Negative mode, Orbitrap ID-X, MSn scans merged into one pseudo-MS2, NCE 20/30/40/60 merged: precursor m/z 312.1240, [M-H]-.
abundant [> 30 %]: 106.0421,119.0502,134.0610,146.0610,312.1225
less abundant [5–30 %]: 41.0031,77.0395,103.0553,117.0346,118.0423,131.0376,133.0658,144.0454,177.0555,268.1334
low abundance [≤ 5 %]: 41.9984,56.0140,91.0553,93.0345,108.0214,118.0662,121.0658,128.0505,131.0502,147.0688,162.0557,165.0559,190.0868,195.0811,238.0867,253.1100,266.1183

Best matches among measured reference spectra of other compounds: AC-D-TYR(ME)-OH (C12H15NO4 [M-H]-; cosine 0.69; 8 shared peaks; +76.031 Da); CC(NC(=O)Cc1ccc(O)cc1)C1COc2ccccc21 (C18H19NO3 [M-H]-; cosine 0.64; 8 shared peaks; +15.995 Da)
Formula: C18H19NO4
Peak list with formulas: 146.0610 C9H8NO-, 144.0454 C9H6NO-, 134.0610 C8H8NO-, 119.0502 C8H7O-, 106.0421 C7H6O-
Determine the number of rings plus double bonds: 10
Chemical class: Carboxylic acids and derivatives / Amino acids, peptides, and analogues
Propose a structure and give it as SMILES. COc1ccccc1CC(C(=O)O)N(C)C(=O)c1ccccc1
